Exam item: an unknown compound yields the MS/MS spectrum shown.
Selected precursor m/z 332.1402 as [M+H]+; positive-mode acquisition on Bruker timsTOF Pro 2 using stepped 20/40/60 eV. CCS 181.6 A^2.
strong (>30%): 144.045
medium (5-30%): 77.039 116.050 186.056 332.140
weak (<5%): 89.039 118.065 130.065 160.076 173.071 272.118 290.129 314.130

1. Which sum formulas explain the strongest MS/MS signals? 186.056 C11H8NO2+, 160.076 C10H10NO+, 144.045 C9H6NO+, 116.050 C8H6N+, 77.039 C6H5+
2. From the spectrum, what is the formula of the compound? C20H17N3O2
3. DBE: 14
4. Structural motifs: amide; benzene ring; indole
5. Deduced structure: Cc1cc2cc(NC(=O)c3c(-c4ccccc4)noc3C)ccc2[nH]1
